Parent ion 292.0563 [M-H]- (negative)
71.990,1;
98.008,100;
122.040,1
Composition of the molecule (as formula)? C13H12FN3O2S. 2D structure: Cc1nscc1C(=O)NC(C(N)=O)c1ccc(F)cc1. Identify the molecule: 2-(4-fluorophenyl)-2-[(3-methyl-1,2-thiazol-4-yl)formamido]acetamide. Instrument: Bruker timsTOF Pro 2. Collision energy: 40 eV. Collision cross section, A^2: 164.4.
